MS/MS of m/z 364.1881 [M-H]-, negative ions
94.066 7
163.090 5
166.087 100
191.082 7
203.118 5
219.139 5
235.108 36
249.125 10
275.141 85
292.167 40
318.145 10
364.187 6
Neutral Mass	365.1951
Formula	C18H27N3O5
Fragments	318.145 C16H20N3O4-, 292.167 C15H22N3O3-, 275.141 C15H19N2O3-, 235.108 C12H15N2O3-, 166.087 C9H12NO2-
Neutral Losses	C2H6O (ethanol) to 318.145
Smiles	CCOC(=O)c1c(C)[nH]c(C(=O)N2CCCN(C(=O)OCC)CC2)c1C
Instrument	Bruker timsTOF Pro 2
Collision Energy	40 eV
Ccs	194.3
